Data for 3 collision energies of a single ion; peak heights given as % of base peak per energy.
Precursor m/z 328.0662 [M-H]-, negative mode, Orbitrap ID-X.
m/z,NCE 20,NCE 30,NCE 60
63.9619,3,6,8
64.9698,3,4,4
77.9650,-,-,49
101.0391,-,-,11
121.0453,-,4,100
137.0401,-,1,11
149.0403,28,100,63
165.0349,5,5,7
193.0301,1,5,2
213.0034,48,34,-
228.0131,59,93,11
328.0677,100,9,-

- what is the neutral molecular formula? C14H16FNO5S
- Structure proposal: Cc1c(S(=O)(=O)NC(C(=O)O)C(C)C)oc2ccc(F)cc12
